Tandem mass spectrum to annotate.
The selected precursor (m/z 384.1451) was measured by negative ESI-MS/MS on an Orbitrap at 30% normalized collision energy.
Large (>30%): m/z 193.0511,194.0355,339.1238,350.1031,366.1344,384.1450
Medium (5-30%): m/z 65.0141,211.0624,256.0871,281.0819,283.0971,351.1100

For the [M-H]- case the neutral comes to 384.1451 + 1.0073 = 385.1524 Da.
Exam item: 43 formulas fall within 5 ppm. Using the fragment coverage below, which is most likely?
C14H23N7O4S -2.2 ppm, 80%
C22H19N5O2 -3.9 ppm, 83%
C13H21FN9O2P -4.2 ppm, 86%
Candidate C22H19N5O2 preferred (-3.9 ppm, RDBE 16); candidates such as C13H21FN9O2P achieve the same coverage only with more heteroatom kinds.
Major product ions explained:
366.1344 C22H16N5O-, loss of water (H2O)
350.1031 C21H12N5O-, loss of CH6O
339.1238 C21H15N4O-, loss of formamide (or NH3 + CO) (CH3NO)
283.0971 C18H11N4-, loss of C4H7NO2
281.0819 C18H9N4-, loss of C4H9NO2
194.0355 C11H4N3O-, loss of C11H14N2O
193.0511 C11H5N4-, loss of C11H13NO2
These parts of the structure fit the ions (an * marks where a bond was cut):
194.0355 *c1c(C(=O)c2cccc(C#N)c2)cnn1*
Confirmed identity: Acumapimod, C22H19N5O2, Cc1ccc(C(=O)NC2CC2)cc1-n1ncc(C(=O)c2cccc(C#N)c2)c1N
